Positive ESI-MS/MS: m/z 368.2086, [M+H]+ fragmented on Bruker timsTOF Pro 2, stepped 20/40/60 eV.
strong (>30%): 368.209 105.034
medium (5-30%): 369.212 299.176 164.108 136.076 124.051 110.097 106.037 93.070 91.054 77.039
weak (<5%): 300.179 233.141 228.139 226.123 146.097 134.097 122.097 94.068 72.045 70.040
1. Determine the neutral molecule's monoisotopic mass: 367.2008
2. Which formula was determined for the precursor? C20H26N5O2+
3. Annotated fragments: 110.097 C7H12N+; 105.034 C7H5O+; 77.039 C6H5+
4. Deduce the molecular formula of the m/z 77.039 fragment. C6H5+
5. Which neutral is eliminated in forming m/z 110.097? C13H14N4O2
6. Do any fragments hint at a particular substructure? 105.034 = benzoyl, 77.039 = phenyl
7. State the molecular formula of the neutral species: C20H25N5O2
8. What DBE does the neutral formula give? 11
9. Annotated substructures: amide, benzene ring, piperidine, pyrrolidine
10. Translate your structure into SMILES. CN(C(=O)c1ccccc1)C1CC2CCC(C1)N2C(=O)CCn1cncn1
